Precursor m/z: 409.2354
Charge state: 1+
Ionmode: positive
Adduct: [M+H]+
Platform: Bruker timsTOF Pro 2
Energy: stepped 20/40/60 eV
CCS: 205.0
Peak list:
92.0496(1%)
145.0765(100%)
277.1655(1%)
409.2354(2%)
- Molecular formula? C22H28N6O2
- Annotate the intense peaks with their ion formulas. 145.0765 C9H9N2+
- SMILES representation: Cc1ccn2c(CN3CCCC(n4ncc(N5CCC(O)C5)cc4=O)C3)cnc2c1
